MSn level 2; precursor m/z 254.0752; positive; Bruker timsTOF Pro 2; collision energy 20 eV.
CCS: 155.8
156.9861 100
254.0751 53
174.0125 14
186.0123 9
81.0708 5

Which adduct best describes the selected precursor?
[M+H-H2O]+
Determine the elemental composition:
C13H15ClFNO2
State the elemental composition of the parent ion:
C13H14ClFNO+
Q: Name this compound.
4-chloro-3-fluoro-N-[(1-hydroxycyclopentyl)methyl]benzamide
Which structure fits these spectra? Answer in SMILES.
c1(F)cc(C(=O)NCC2(O)CCCC2)ccc1Cl
